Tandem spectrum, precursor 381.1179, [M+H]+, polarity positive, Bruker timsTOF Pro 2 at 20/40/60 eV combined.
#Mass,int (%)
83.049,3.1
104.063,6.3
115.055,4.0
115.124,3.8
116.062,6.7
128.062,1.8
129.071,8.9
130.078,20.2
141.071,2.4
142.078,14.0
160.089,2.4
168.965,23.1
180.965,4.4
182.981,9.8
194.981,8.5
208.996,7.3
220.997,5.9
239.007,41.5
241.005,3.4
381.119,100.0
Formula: C18H25BrN2O2
Smiles: CNCC1CCN(C(=O)C2(c3cccc(Br)c3)CCOCC2)C1
Name: ({1-[4-(3-bromophenyl)oxane-4-carbonyl]pyrrolidin-3-yl}methyl)(methyl)amine
